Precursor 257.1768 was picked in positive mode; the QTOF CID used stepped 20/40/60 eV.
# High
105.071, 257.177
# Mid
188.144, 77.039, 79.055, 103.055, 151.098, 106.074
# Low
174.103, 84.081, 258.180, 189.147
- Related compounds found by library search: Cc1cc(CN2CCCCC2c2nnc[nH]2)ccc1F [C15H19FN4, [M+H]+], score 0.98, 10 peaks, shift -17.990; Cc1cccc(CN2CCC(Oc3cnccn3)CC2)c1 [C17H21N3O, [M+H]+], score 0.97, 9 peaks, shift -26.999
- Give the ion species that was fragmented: [M+H]+
- What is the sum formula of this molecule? C15H20N4
- Give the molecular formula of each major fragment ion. 188.144 C13H18N+, 105.071 C8H9+, 103.055 C8H7+, 79.055 C6H7+, 77.039 C6H5+
- Please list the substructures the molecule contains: tertiary amine, benzene ring, piperidine
- SMILES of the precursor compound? n1[nH]cnc1C1CCCCN1Cc1ccccc1C
- What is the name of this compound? 1-[(2-methylphenyl)methyl]-2-(1H-1,2,4-triazol-3-yl)piperidine
